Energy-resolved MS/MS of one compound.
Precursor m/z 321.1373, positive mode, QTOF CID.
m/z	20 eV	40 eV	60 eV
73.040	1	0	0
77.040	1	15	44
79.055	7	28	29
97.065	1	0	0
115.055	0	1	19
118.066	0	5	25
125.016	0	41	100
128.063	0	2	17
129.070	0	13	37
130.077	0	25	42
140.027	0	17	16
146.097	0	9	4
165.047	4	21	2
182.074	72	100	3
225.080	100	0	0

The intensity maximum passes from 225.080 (C11H14ClN2O+) at low energy to 125.016 (C7H6Cl+) at high energy.
Adduct: [M+H]+
Formula: C17H21ClN2O2
Smiles: C1(CO)C=CC(NC(=O)NCC2(c3ccccc3Cl)CC2)C1
